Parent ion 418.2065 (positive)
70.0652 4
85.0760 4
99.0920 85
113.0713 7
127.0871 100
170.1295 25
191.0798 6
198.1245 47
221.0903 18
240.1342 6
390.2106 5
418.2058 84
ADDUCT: [M+H]+
CANDIDATE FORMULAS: C18H26F3N5O3 (+1.1 ppm), C26H25F2N3 (-5.8 ppm), C21H23N9O (-8.0 ppm), C17H36ClNO6S (+9.7 ppm); 97 CHNOPSFCl formulas within 10 ppm
FORMULA: C18H26F3N5O3
FRAGMENTS: 170.1295 C8H16N3O+; 127.0871 C6H11N2O+; 99.0920 C5H11N2+
SMILES: Cc1nn(CC(F)(F)F)c(C)c1C1COCCN1C(=O)CN1CCN(C)C(=O)C1
INSTRUMENT: Bruker timsTOF Pro 2
COLLISION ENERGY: 20/40/60 eV combined
CCS: 189.9
